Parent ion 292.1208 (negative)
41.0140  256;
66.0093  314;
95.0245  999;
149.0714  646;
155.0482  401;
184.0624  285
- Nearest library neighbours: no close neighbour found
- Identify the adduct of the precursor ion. [M-H]-
- Theoretical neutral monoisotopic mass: 293.1277
- Formula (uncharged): C16H15N5O
- Ion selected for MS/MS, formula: C16H14N5O-
- Can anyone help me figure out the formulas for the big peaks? 184.0624 C9H6N5-, 149.0714 C8H9N2O-, 95.0245 C4H3N2O-, 66.0093 C2N3-, 41.0140 CHN2-
- Functional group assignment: benzene ring
- Give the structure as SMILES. [nH]1nc(-c2ccccc2)c(-c2noc(C3CC4(CC4)C3)n2)n1
- MS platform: Orbitrap ID-X
- Which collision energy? 60% (normalized)
